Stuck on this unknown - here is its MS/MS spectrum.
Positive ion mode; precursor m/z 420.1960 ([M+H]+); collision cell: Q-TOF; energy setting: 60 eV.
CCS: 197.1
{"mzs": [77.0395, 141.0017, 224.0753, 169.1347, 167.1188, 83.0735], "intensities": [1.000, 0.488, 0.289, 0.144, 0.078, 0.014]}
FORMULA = C21H29N3O4S
SMILES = C1CN(C(=O)C2CCCCN2S(=O)(=O)c2ccccc2)CCC12CCN(C)C2=O
